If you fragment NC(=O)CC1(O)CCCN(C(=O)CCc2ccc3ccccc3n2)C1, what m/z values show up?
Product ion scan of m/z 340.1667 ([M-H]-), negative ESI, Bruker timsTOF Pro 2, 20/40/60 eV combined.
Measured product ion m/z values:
142.067, Intensität 2.3 "C10H8N-"
181.054, Intensität 5.5 "C12H7NO-"
182.062, Intensität 10.3 "C12H8NO-"
196.078, Intensität 3.7 "C13H10NO-"
281.129, Intensität 100.0 "C17H17N2O2-"
